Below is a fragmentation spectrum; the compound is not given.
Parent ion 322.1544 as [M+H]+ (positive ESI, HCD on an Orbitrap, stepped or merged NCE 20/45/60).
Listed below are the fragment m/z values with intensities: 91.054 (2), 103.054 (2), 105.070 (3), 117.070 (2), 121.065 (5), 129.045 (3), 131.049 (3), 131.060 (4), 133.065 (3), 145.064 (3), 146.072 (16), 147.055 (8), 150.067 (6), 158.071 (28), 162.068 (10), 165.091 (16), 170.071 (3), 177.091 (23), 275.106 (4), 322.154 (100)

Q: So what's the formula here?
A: C19H19N3O2
Q: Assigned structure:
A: COc1cc2c(cc1OC)CN(c1cnc3ccccc3n1)CC2
